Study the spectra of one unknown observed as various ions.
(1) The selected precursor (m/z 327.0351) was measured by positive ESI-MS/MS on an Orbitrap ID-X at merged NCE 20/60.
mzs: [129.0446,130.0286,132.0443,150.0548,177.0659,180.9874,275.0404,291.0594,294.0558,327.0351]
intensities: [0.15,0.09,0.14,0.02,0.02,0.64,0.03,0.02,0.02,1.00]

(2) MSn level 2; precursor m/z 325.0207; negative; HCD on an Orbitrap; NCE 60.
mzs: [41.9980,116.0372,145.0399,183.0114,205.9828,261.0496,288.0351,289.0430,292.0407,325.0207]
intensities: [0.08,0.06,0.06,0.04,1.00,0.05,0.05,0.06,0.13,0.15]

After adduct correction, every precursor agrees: 326.0278 from 327.0351 as [M+H]+; 326.0280 from 325.0207 as [M-H]-.
{"formula": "C17H11ClN2OS", "fragments": "from the [M+H]+ precursor, 180.9874 C9H6ClS+, 130.0286 C8H4NO+, 129.0446 C8H5N2+", "smiles": "c12ccccc1[nH]c(Cc1csc3ccc(Cl)cc13)nc2=O"}
